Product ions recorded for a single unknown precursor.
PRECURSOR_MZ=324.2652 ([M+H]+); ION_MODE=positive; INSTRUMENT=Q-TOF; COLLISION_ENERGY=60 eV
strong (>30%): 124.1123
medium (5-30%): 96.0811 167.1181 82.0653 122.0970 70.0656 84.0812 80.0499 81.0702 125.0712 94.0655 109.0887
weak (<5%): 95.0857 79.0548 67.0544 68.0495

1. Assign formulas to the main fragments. 167.1181 C9H15N2O+; 124.1123 C8H14N+; 122.0970 C8H12N+; 96.0811 C6H10N+; 82.0653 C5H8N+
2. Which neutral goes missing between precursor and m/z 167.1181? C9H19NO
3. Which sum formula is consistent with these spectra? C18H33N3O2
4. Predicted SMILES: O=C(NCCOC1CCCCCC1)NC1CCN(C2CC2)CC1
